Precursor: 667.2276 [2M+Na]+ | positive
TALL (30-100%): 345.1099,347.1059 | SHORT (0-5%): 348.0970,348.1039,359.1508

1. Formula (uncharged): C15H19ClN4O2
2. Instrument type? Bruker timsTOF Pro 2
3. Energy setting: stepped 20/40/60 eV
4. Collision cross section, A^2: 244.0
